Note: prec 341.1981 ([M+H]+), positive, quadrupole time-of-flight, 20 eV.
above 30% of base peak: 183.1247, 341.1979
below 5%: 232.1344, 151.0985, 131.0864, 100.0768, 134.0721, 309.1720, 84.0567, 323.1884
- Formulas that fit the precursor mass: C14H27F3N4S (-0.1 ppm), C19H24N4O2 (+2.6 ppm), C18H29ClN2O2 (-2.7 ppm), C15H32O6S (-3.3 ppm), C16H28N4O2S (-7.3 ppm); 37 CHNOPSFCl formulas within 10 ppm
- Elemental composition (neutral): C19H24N4O2
- Which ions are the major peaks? 232.1344 C14H18NO2+; 183.1247 C8H15N4O+; 151.0985 C7H11N4+; 131.0864 C10H11+
- Structure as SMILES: COC1CC(c2nc(C)n[nH]2)N(C(=O)Cc2ccc3c(c2)CCC3)C1
